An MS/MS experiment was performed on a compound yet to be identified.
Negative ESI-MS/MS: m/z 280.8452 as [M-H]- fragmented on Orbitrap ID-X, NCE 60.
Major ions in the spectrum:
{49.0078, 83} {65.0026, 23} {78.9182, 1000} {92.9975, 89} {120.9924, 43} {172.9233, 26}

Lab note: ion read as [M-H]-, so M = 280.8452 + 1.0073 = 281.8525 Da.
The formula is C6H4Br2O3 (-0.9 ppm, RDBE 4).
Assigned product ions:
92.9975 C5HO2-, loss of CH2Br2O
78.9182 Br-, loss of C6H3BrO3; bromide
Which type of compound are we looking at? Benzenoids > Phenols
The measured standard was 2,4-dibromobenzene-1,3,5-triol (C6H4Br2O3), SMILES Oc1cc(O)c(Br)c(O)c1Br.
